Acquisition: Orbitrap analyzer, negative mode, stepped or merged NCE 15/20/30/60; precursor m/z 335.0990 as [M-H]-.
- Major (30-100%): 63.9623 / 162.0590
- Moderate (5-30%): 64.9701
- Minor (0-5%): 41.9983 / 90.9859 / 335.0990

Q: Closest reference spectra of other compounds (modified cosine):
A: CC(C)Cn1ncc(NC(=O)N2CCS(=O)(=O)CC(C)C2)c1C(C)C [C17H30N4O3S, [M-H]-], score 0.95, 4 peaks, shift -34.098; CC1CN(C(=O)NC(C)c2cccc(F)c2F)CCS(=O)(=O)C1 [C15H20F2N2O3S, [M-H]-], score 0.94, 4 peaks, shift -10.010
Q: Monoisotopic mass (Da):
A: 336.1068
Q: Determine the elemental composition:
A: C12H18F2N4O3S
Q: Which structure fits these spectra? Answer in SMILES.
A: CC1CCN(C(=O)Nc2cnn(CC(F)F)c2)CCS1(=O)=O
Q: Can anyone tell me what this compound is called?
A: N-[1-(2,2-difluoroethyl)-1H-pyrazol-4-yl]-7-methyl-1,1-dioxo-1lambda6,4-thiazepane-4-carboxamide
